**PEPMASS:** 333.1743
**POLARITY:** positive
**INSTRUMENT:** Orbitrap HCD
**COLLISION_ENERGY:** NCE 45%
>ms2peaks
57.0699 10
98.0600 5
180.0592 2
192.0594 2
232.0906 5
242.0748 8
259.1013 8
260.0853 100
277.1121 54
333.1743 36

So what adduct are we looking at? [M+H]+
Based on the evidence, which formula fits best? C17H24N4OS
Top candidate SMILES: CCc1cc2c(N3CCC(C(=O)NC(C)(C)C)C3)ncnc2s1
